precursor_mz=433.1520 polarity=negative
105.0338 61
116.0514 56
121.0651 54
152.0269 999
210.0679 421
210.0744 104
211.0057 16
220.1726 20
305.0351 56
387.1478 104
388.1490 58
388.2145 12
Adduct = [M+HCOO]-
Candidate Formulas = C16H25ClF4N2O2 (-0.7 ppm), C17H21ClN8O (+2.9 ppm), C21H25ClN2O3 (-4.1 ppm), C16H31Cl2FN2OS (+5.1 ppm); 115 CHNOPSFCl formulas within 10 ppm
Formula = C21H25ClN2O3
Fragments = 387.1478 C21H24ClN2O3-, 210.0679 C11H13ClNO-, 152.0269 C8H7ClN-, 116.0514 C8H6N-, 105.0338 C7H5O-
Smiles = COC(C(=O)NCC(c1ccc(Cl)cc1)N1CCOCC1)c1ccccc1
Instrument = Bruker timsTOF Pro 2
Collision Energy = 40 eV
Ccs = 202.6
